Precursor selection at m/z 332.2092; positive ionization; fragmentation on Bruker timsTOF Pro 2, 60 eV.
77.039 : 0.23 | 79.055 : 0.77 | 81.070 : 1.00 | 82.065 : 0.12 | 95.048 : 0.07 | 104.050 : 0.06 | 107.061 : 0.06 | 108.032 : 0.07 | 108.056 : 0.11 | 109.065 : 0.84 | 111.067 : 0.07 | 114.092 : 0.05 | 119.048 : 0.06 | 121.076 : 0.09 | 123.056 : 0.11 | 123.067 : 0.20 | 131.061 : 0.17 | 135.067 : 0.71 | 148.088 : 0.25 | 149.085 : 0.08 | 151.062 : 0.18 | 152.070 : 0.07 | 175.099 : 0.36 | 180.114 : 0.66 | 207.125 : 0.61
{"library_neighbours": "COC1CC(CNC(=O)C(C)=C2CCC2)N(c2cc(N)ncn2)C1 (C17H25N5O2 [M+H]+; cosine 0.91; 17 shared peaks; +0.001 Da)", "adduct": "[M+H]+", "formula": "C17H25N5O2", "fragments": "180.114 C9H14N3O+, 135.067 C6H7N4+, 109.065 C7H9O+, 81.070 C6H9+, 79.055 C6H7+", "groups": "amide; methoxy; pyrrolidine; pyrimidine", "smiles": "COC1CC(CNC(=O)C=C2CCCC2)N(c2cc(N)ncn2)C1"}
